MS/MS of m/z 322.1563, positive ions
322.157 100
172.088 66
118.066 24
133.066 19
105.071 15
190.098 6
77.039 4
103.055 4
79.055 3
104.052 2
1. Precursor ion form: [M+H]+
2. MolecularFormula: C19H19N3O2
3. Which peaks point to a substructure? 77.039 = phenyl
4. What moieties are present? ester, benzene ring
5. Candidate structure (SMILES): Cc1cccc(C(=O)OCc2nnc(-c3ccccc3)n2C)c1C
6. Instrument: Bruker timsTOF Pro 2
7. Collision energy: stepped 20/40/60 eV
